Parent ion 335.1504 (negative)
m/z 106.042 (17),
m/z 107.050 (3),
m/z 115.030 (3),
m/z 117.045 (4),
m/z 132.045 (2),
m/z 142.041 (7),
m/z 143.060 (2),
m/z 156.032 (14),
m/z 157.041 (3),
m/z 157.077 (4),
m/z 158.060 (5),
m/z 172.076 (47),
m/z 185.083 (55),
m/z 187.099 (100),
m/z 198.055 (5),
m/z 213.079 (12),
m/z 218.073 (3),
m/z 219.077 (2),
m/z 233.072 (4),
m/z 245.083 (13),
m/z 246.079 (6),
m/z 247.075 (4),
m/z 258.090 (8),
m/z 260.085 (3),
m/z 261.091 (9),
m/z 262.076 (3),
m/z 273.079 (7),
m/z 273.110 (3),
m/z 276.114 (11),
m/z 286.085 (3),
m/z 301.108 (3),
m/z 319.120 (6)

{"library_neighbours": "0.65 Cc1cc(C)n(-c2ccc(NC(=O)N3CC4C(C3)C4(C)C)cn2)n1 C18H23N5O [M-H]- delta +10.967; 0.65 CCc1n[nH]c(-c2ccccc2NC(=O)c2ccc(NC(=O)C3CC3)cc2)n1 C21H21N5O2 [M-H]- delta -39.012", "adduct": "[M-H]-", "candidate_formulas": "C12H17FN10O (+1.8 ppm), C19H20N4O2 (-2.8 ppm), C9H23F3N6O2S (+6.4 ppm), C14H20N6O4 (+9.1 ppm), C12H22F2N6OS (+9.8 ppm); 44 CHNOPSFCl formulas within 10 ppm", "formula": "C19H20N4O2", "smiles": "c1(NC(=O)c2ccc(C)c(OC)c2)ccccc1-c1nc(CC)n[nH]1", "instrument": "Bruker timsTOF Pro 2", "collision_energy": "60 eV", "ccs": "182.2"}
